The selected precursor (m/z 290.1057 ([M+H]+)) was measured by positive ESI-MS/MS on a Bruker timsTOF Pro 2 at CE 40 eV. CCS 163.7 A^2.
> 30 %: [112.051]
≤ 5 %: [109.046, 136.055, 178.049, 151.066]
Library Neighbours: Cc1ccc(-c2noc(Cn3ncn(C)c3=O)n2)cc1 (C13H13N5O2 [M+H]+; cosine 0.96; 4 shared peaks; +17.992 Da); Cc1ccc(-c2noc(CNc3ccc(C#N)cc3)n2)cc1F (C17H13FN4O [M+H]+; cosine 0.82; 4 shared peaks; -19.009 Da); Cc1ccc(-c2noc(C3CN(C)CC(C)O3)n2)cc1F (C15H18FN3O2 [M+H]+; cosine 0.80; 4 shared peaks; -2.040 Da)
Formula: C13H12FN5O2
Rdbe: 10
Groups: benzene ring, aryl fluoride
Name: 1-{[3-(3-fluoro-4-methylphenyl)-1,2,4-oxadiazol-5-yl]methyl}-4-methyl-4,5-dihydro-1H-1,2,4-triazol-5-one
Smiles: Cc1ccc(-c2noc(Cn3ncn(C)c3=O)n2)cc1F
